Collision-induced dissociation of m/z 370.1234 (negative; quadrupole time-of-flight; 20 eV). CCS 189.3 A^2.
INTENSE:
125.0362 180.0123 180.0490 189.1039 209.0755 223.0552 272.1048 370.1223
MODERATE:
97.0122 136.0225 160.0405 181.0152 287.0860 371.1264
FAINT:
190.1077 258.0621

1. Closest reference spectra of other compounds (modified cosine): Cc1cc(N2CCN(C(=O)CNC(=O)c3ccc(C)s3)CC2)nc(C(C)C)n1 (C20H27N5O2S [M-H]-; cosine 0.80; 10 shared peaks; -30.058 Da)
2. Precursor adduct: [M-H]-
3. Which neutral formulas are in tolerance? C19H21N3O3S (+0.8 ppm), C14H21F4N3O2S (+4.4 ppm), C10H26N7O2PS2 (-5.5 ppm), C17H20F3N3OS (+7.4 ppm); 93 CHNOPSFCl formulas within 10 ppm
4. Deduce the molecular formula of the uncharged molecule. C19H21N3O3S
5. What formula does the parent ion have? C19H20N3O3S-
6. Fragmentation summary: 272.1048 C14H14N3O3-; 209.0755 C10H13N2OS-; 189.1039 C11H13N2O-; 180.0123 C8H6NO2S-; 136.0225 C7H6NS-; 125.0362 C5H5N2O2-; 97.0122 C5H5S-
7. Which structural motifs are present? amide, benzene ring, piperazine, thiophene
8. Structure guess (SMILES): N(CC(=O)N1CCN(C(=O)c2ccccc2)CC1)C(=O)c1ccc(C)s1
9. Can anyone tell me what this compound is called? N-[2-(4-benzoylpiperazin-1-yl)-2-oxoethyl]-5-methylthiophene-2-carboxamide
